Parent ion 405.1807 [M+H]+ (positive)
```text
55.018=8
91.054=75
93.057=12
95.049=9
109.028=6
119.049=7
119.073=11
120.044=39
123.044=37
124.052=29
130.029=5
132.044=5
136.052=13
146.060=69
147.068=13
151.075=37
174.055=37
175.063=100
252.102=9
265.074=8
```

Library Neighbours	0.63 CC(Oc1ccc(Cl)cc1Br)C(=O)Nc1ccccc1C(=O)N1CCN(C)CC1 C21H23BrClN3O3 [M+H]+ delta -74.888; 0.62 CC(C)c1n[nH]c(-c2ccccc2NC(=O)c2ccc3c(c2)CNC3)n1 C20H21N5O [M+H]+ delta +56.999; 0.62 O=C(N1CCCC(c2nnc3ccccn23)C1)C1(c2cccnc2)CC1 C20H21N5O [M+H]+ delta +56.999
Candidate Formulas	C24H24N2O4 (-0.5 ppm), C13H29FN4O7S (-1.7 ppm), C15H33ClN2O6S (-3.4 ppm), C23H27F2O2P (+4.3 ppm); 66 CHNOPSFCl formulas within 5 ppm
Formula	C24H24N2O4
Groups	amide, methoxy, benzene ring
Name	N-benzyl-2-{[2-(4-methoxyphenoxy)propanoyl]amino}benzamide
Smiles	COc1ccc(OC(C)C(=O)Nc2ccccc2C(=O)NCc2ccccc2)cc1
Instrument	Orbitrap ID-X
Collision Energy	NCE 60%
